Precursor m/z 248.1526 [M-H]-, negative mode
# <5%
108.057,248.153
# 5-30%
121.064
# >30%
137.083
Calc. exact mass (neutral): 249.1590
Molecular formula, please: C12H19N5O
Precursor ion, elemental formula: C12H18N5O-
For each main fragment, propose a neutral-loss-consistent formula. 137.083 C6H9N4-
Q: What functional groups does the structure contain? urea
Structure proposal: CC1(C)CC1NC(=O)NCc1nc(C2CC2)n[nH]1
Name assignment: 1-[(3-cyclopropyl-1H-1,2,4-triazol-5-yl)methyl]-3-[(1S)-2,2-dimethylcyclopropyl]urea
Instrument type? Bruker timsTOF Pro 2
Collision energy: 20/40/60 eV combined
Collision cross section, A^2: 162.4
